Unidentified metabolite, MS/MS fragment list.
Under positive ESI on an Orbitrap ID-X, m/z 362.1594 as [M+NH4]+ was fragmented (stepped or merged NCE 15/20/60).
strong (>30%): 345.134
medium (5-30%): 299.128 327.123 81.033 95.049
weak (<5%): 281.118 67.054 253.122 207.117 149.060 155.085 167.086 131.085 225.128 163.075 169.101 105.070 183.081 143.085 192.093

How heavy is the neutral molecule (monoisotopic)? 344.1260
Write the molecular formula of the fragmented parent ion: C19H24NO6+
Give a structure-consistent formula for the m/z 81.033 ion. C5H5O+
Neutral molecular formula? C19H20O6
Q: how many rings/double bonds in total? 10
Pathway/superclass/class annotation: Terpenoids > Diterpenoids > Colensane and Clerodane diterpenoids
Which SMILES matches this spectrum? CC1C(O)C2OC(=O)C3=C2C(CCC3)C12CC(c1ccoc1)OC2=O
Can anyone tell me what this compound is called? Teucrin A
